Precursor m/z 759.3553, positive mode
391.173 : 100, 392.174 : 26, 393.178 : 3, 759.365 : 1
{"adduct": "[2M+Na]+", "neutral_mass": "368.1824", "formula": "C18H23F3N4O", "instrument": "Bruker timsTOF Pro 2", "collision_energy": "20 eV", "ccs": "282.4"}
